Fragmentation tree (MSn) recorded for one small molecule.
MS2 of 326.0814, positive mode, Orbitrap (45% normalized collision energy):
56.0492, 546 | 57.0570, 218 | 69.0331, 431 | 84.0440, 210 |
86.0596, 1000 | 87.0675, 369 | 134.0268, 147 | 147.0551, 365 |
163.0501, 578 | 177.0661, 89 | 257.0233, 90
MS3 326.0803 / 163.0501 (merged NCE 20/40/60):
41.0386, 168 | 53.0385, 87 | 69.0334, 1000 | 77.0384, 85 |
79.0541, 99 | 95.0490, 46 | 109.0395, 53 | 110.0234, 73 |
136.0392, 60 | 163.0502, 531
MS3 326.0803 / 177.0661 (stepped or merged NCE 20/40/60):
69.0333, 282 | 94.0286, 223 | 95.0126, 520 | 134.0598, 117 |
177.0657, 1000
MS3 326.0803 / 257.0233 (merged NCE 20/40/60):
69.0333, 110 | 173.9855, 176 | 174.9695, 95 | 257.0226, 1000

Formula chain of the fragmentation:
C13H16N3O5S+, minus C5H9NO3S gives C8H7N2O2+
C13H16N3O5S+, minus C4H7NO3S gives C9H9N2O2+
Adduct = [M+H]+
Formula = C13H15N3O5S
Name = 4-{[5-(5-CYCLOPROPYL-1,3,4-OXADIAZOL-2-YL)FURAN-2-YL]SULFONYL}MORPHOLINE
Smiles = c1(-c2ccc(S(=O)(=O)N3CCOCC3)o2)nnc(C2CC2)o1
